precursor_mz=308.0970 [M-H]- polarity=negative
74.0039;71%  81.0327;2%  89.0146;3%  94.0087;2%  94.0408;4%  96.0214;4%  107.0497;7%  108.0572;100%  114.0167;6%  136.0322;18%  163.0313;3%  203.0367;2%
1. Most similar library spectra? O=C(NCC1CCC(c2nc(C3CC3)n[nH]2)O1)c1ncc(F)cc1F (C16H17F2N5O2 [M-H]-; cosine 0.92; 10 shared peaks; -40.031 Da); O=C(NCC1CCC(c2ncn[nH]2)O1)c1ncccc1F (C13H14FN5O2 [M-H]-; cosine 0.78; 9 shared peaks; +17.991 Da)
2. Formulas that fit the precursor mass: C13H13F2N5O2 (+1.8 ppm), C10H20ClN5O2S (+5.3 ppm), C8H19F3N3O4P (-7.3 ppm), C12H15N5O5 (-9.8 ppm); 42 CHNOPSFCl formulas within 10 ppm
3. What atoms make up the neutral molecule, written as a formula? C13H13F2N5O2
4. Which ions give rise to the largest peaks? 163.0313 C8H4FN2O-; 114.0167 C5H2F2N-; 108.0572 C5H6N3-; 94.0408 C4H4N3-; 74.0039 C5N-
5. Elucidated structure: O=C(NCC1CCC(c2ncn[nH]2)O1)c1ncc(F)cc1F
6. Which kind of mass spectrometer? Bruker timsTOF Pro 2
7. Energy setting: 60 eV
8. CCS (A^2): 163.2
